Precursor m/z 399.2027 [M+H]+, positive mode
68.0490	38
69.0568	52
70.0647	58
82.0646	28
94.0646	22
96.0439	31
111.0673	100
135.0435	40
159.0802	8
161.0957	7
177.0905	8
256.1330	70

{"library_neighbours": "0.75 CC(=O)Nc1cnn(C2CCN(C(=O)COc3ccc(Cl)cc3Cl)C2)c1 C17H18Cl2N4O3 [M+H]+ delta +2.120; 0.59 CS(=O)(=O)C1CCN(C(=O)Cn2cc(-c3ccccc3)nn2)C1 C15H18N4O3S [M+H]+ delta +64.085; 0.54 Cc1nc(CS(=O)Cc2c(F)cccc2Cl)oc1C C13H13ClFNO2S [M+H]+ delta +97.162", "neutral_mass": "398.1954", "candidate_formulas": "C21H26N4O4 (0.0 ppm), C22H22N8 (-3.3 ppm), C16H35ClN4OS2 (+3.4 ppm), C17H33F2N2O2PS (-3.6 ppm); 43 CHNOPSFCl formulas within 5 ppm", "formula": "C21H26N4O4", "fragments": "256.1330 C16H18NO2+; 135.0435 C8H7O2+; 96.0439 C5H6NO+; 94.0646 C6H8N+; 82.0646 C5H8N+; 70.0647 C4H8N+; 69.0568 C4H7N+; 68.0490 C4H6N+", "smiles": "CC(=O)Nc1cnn(C2CCN(C(=O)COc3cccc4c3OC(C)(C)C4)C2)c1", "instrument": "Orbitrap ID-X", "collision_energy": "NCE 60"}
